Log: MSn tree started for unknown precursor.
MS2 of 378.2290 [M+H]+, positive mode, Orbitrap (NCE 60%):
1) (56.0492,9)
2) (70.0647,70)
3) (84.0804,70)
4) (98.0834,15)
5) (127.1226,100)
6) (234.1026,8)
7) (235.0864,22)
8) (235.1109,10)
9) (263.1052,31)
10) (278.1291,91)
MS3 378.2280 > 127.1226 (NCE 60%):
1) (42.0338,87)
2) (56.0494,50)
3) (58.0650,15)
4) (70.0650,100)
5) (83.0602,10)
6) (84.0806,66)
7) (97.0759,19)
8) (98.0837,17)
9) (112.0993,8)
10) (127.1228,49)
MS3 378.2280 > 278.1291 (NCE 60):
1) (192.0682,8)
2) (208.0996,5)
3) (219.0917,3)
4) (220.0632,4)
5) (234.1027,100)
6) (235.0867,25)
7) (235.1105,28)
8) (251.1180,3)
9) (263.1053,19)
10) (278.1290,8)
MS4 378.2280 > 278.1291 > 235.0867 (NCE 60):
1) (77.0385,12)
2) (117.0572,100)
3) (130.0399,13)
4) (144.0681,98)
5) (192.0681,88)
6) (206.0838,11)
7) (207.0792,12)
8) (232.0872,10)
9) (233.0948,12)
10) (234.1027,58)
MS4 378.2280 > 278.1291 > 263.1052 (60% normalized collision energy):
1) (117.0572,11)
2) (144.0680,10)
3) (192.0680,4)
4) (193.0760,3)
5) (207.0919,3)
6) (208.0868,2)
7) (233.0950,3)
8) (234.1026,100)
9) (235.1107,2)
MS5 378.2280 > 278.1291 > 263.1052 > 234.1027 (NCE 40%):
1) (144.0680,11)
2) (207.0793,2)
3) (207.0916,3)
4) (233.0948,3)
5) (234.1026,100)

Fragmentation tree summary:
C22H28N5O+ -(C15H13N3O)-> C7H15N2+
C22H28N5O+ -(C5H12N2)-> C17H16N3O+ -(C2H5N)-> C15H11N2O+
C22H28N5O+ -(C5H12N2)-> C17H16N3O+ -(CH3)-> C16H13N3O+ -(CHO)-> C15H12N3+
Question: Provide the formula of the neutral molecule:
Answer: C22H27N5O
Question: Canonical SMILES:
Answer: COc1ccc(-c2nc(NCCN3CCN(C)CC3)c3ccccc3n2)cc1
